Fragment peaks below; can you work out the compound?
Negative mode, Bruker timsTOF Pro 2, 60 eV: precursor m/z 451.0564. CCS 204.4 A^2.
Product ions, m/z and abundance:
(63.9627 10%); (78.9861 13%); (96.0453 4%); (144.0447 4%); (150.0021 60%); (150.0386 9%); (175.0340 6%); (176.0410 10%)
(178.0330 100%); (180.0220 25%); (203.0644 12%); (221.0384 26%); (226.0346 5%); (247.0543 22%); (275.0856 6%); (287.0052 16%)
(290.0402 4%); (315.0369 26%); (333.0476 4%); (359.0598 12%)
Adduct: [M-H]-
Fragments: 315.0369 C16H12ClN2OS-, 287.0052 C14H8ClN2OS-, 247.0543 C12H11N2O2S-, 221.0384 C10H9N2O2S-, 178.0330 C9H8NOS-
Formula: C20H21ClN2O4S2
Groups: amide, sulfone, benzene ring, thiophene, aryl chloride
Smiles: O=C(Nc1sc2c(c1C(=O)NC1CCS(=O)(=O)C1)CCCC2)c1ccccc1Cl
